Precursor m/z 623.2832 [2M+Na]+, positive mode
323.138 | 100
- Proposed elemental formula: C17H20N2O3
- How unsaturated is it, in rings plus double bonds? 9
- Instrument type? Bruker timsTOF Pro 2
- CE: 40 eV
- Collision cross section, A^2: 226.1
